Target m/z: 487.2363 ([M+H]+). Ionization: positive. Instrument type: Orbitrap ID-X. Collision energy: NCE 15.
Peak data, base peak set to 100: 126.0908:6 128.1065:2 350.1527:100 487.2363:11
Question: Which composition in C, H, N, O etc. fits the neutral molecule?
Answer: C25H34N4O4S
Question: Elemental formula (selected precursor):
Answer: C25H35N4O4S+
Question: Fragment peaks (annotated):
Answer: 350.1527 C17H24N3O3S+, 126.0908 C7H12NO+
Question: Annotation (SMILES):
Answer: COc1ccc(C)cc1NC(=O)CSc1nc(=O)n(CCCN2CCOCC2)c2c1CCCC2
